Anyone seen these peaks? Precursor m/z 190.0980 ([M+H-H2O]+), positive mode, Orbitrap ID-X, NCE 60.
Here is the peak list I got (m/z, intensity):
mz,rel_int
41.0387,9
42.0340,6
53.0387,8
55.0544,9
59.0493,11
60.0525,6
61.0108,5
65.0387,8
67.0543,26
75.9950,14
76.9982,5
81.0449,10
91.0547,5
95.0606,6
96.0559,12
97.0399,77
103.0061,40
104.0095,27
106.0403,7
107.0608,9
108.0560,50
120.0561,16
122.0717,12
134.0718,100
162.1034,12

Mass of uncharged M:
207.1008
Precursor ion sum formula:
C10H12N3O+
Which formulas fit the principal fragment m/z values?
134.0718 C7H8N3+, 108.0560 C5H6N3+, 67.0543 C5H7+
What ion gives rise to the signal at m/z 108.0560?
C5H6N3+
Seeing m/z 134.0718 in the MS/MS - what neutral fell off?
C3H4O
Give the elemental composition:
C10H13N3O2
Unsaturation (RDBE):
6
What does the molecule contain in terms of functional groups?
carboxylic acid; aniline nitrogen; piperidine; pyrimidine
Propose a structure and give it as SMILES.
O=C(O)C1CCCN(c2ncccn2)C1
